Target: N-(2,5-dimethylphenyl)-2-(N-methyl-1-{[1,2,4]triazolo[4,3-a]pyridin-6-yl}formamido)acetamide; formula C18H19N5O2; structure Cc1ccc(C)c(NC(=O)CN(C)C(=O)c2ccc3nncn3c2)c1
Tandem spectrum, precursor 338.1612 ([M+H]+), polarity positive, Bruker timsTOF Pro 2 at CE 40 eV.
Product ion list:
- above 30% of base peak: 338.1616 [C18H20N5O2+] / 217.0724 [C10H9N4O2+] / 189.0779 [C9H9N4O+] / 148.0510 [C7H6N3O+] / 146.0353 [C7H4N3O+] / 132.0560 / 120.0553 [C6H6N3+] / 119.0480 [C8H7O+]
